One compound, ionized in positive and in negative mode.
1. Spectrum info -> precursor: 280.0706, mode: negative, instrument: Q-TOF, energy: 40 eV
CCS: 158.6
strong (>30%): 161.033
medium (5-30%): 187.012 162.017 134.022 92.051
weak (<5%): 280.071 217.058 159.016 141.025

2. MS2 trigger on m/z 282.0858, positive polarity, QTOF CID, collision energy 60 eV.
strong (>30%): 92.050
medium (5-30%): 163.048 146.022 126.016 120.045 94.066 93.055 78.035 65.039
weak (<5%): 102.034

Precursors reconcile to 281.0779 from 280.0706 as [M-H]-, 281.0785 from 282.0858 as [M+H]+.
MolecularFormula: C13H10F3N3O. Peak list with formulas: from the [M-H]- precursor, 187.012 C7H2F3N2O-, 161.033 C6H4F3N2-, 141.025 C6H3F2N2-. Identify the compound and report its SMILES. Cc1ncccc1C(=O)Nc1cc(C(F)(F)F)ccn1.
